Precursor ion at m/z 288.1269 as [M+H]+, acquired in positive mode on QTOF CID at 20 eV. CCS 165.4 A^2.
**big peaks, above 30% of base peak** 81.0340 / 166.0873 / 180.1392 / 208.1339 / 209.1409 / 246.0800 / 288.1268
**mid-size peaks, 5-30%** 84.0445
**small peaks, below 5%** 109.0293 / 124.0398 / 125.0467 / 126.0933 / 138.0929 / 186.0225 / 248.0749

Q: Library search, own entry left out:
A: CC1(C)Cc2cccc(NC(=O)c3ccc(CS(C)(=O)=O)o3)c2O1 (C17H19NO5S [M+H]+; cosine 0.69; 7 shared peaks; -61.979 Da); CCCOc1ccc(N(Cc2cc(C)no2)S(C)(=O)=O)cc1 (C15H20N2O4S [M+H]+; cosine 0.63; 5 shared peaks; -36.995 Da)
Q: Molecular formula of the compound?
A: C13H21NO4S
Q: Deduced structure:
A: S(C)(=O)(=O)Cc1ccc(C(=O)N(C(C)C)C(C)C)o1
